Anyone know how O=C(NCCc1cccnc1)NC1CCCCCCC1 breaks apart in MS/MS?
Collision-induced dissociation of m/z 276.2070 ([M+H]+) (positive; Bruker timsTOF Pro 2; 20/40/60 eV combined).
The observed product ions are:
strong [30-100%]	106.0656 276.2077 166.0981 149.0717
medium [5-30%]	93.0577 78.0345
weak [0-5%]	77.0388 111.1171 123.0920 79.0547
